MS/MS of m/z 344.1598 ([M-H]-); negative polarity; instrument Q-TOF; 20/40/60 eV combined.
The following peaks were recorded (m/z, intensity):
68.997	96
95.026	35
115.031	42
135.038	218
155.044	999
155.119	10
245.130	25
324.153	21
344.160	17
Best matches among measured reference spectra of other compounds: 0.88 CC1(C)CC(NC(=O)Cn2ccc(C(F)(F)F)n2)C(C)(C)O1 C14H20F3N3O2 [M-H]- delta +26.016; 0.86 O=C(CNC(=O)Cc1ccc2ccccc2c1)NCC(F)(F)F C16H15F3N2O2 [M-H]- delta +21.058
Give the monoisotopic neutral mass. 345.1664
Empirical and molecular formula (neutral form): C16H22F3N3O2
Formula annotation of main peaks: 155.044 C4H6F3N2O-; 135.038 C4H5F2N2O-; 115.031 C4H4FN2O-; 95.026 C4H3N2O-; 68.997 CF3-
Double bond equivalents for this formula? 6
Proposed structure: Cc1cccc(C(C)(C)CNC(=O)NCC(=O)NCC(F)(F)F)c1
